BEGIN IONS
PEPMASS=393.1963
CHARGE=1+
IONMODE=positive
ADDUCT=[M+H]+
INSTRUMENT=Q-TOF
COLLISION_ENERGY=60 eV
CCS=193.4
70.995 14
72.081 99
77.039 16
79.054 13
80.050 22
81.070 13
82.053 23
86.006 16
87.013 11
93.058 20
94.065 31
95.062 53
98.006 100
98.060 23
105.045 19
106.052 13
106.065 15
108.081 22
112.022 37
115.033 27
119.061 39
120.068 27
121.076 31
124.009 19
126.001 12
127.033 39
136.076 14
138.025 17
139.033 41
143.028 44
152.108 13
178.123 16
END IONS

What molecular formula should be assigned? C19H28N4O3S
Q: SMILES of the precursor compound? N1(C(=O)C2CC23CCN(S(=O)(=O)c2cn(C)nc2C2CC2)CC3)CCCC1
